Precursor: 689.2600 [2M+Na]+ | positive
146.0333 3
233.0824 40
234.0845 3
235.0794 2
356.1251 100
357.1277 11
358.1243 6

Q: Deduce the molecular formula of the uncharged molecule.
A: C16H20ClN5O
Q: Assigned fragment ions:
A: 356.1251 C16H20ClN5NaO+, 146.0333 C5H5N3NaO+
Q: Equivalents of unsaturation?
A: 9
Q: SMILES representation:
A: C(=O)(Nc1ccn(C)n1)NC1CCCN(c2ccccc2Cl)C1
Q: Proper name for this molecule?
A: 1-[1-(2-chlorophenyl)piperidin-3-yl]-3-(1-methyl-1H-pyrazol-3-yl)urea
Q: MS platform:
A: Bruker timsTOF Pro 2
Q: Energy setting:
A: stepped 20/40/60 eV
Q: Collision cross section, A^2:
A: 269.4
